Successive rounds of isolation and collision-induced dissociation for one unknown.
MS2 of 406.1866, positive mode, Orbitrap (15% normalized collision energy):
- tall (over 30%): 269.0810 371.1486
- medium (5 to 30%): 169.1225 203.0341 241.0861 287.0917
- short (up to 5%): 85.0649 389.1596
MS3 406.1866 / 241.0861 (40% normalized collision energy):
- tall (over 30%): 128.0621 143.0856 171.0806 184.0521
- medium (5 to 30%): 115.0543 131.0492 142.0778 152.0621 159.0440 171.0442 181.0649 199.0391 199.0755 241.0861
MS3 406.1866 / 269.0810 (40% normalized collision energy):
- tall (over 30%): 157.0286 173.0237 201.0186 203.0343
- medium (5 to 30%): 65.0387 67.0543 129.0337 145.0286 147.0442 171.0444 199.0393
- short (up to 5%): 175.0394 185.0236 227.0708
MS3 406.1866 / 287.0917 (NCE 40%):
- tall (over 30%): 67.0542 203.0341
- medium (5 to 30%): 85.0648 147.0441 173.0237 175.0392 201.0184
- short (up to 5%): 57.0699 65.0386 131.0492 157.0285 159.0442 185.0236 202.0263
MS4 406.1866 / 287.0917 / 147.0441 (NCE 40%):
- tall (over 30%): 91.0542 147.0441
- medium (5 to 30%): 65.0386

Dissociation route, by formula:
C21H28NO7+, minus C6H15NO4 gives C15H13O3+
C21H28NO7+, minus C5H15NO3 gives C16H13O4+
C21H28NO7+, minus C5H13NO2 gives C16H15O5+
Adduct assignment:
[M+NH4]+
Empirical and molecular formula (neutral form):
C21H24O7
Compound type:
Phenylpropanoids and polyketides > Coumarins and derivatives > Furanocoumarins
Structure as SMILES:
CC(C)CC(=O)OC(COc1c2occc2cc2ccc(=O)oc12)C(C)(C)O
Give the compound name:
Heraclenol 2'-O-isovalerate
